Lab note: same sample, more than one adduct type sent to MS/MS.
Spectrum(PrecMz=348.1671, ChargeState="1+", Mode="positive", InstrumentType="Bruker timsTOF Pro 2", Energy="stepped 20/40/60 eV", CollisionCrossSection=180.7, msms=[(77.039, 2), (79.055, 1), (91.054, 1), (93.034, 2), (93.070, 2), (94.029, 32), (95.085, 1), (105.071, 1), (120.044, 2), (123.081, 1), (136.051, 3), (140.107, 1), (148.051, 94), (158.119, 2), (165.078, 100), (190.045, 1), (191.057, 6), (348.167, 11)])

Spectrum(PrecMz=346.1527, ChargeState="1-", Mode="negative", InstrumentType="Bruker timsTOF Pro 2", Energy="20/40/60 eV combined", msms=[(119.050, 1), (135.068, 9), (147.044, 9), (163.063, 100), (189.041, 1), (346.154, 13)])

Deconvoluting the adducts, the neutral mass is 347.1598 from 348.1671 as [M+H]+, 347.1600 from 346.1527 as [M-H]-.
{"formula": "C16H21N5O4", "fragments": "from the [M+H]+ precursor, 191.057 C8H7N4O2+, 165.078 C7H9N4O+, 148.051 C7H6N3O+, 94.029 C5H4NO+", "smiles": "C1(O)CC(NC(=O)NCc2nc(-c3ccco3)n[nH]2)C12CCOCC2"}
